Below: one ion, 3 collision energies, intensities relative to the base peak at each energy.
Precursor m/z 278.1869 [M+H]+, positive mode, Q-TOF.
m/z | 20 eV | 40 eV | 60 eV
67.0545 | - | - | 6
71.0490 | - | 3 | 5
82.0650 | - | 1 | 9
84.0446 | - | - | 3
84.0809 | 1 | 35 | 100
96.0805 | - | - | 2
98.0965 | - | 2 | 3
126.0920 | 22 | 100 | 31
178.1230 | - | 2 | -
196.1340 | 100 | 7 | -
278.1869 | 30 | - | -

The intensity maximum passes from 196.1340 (C11H18NO2+) at low energy to 84.0809 (C5H10N+) at high energy.
Propose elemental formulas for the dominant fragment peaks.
196.1340 C11H18NO2+; 126.0920 C7H12NO+; 84.0809 C5H10N+
Neutral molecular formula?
C15H23N3O2
Putative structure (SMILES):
Cc1nccn1CC1CCCN1C(=O)CC1(O)CCC1
